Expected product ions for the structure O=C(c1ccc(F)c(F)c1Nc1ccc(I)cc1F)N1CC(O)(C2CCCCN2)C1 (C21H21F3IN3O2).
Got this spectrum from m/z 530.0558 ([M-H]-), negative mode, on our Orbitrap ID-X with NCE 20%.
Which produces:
126.9050 23 I-
235.9371 100 C6H4FIN-
293.1096 36
384.9639 29
389.9594 4
402.9550 4
404.9700 40
530.0536 47 C21H20F3IN3O2-
